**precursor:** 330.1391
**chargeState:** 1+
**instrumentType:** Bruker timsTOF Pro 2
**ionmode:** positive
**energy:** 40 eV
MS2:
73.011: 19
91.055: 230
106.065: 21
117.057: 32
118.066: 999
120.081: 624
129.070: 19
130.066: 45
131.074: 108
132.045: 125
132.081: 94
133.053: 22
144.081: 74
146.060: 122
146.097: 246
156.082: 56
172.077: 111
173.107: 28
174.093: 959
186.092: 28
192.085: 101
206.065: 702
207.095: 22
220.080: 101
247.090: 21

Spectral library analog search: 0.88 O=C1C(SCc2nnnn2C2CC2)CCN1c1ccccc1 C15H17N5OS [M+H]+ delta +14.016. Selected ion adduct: [M+H]+. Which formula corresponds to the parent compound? C16H19N5OS. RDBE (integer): 10. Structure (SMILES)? Cc1ccc(N2CCC(SCc3nnnn3C3CC3)C2=O)cc1.
